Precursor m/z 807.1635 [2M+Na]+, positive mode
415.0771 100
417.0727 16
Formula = C18H20N2O4S2
Rdbe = 10
Instrument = Bruker timsTOF Pro 2
Collision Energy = 60 eV
Ccs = 264.2
